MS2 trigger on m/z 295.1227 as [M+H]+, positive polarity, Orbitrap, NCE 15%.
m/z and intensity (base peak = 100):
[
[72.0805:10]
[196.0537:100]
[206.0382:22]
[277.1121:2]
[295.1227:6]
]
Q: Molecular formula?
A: C13H18N4O2S
Q: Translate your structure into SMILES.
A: n1c(CN(C)C(=O)C(N)CCC)[nH]c2ccsc2c1=O
